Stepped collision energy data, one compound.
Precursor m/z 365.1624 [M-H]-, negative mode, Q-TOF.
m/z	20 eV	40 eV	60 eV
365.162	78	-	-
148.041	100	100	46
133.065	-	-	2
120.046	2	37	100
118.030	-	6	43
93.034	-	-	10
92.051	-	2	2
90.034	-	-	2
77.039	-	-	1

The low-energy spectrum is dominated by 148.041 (C8H6NO2-), the high-energy spectrum by 120.046 (C7H6NO-).
1. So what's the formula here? C20H22N4O3
2. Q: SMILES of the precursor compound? O=C(CCN1C(=O)COc2ccccc21)Nc1ccc(N2CCCC2)nc1
3. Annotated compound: 3-(3-oxo-3,4-dihydro-2H-1,4-benzoxazin-4-yl)-N-[6-(pyrrolidin-1-yl)pyridin-3-yl]propanamide
